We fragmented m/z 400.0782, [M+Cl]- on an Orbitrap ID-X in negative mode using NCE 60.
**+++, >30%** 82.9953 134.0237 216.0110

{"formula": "C21H19NO3S", "smiles": "Cc1ccc(C(=O)COc2cccc(NC(=O)c3cccs3)c2)cc1C"}
